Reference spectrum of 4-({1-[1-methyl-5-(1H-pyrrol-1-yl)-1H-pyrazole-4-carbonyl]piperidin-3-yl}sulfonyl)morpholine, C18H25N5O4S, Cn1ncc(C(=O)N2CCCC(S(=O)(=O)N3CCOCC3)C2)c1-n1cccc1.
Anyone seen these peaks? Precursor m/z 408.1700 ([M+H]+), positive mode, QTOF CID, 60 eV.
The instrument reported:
MAJOR: 174.0666 [C9H8N3O+]. MODERATE: 92.0503 [C6H6N+]	119.0607. MINOR: 103.0424	104.0502	105.0458	146.0718 [C8H8N3+]	159.0431.
